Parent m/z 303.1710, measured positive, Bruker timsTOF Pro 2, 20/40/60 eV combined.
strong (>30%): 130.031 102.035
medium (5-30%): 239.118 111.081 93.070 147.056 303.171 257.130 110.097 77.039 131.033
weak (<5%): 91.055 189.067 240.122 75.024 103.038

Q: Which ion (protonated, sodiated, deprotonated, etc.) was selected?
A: [M+H]+
Q: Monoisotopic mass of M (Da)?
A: 302.1630
Q: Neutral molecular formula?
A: C17H22N2O3
Q: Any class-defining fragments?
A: 77.039 = phenyl
Q: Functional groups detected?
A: amide, alcohol, nitrile, benzene ring
Q: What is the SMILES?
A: CCOC1CC(CO)(NC(=O)c2cccc(C#N)c2)C1(C)C
